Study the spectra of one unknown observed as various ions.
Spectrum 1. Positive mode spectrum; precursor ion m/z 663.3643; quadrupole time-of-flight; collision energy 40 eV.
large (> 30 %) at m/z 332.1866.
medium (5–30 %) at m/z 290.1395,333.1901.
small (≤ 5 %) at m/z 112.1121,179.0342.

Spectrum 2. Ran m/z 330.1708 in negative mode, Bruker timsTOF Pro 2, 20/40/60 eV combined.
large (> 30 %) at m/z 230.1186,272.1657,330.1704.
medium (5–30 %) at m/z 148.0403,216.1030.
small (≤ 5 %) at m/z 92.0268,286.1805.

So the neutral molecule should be 331.1785 from 663.3643 as [2M+H]+; 331.1781 from 330.1708 as [M-H]-.
- Which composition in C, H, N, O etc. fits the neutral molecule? C19H25NO4
- What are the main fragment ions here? from the [M-H]- precursor, 286.1805 C18H24NO2-, 272.1657 C17H22NO2-, 230.1186 C14H16NO2-, 216.1030 C13H14NO2-, 148.0403 C8H6NO2-
- Propose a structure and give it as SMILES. C=CCC1N(C(=O)c2cccc(OCC(=O)O)c2)CCCC1(C)C
- Molecule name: 2-{3-[3,3-dimethyl-2-(prop-2-en-1-yl)piperidine-1-carbonyl]phenoxy}acetic acid
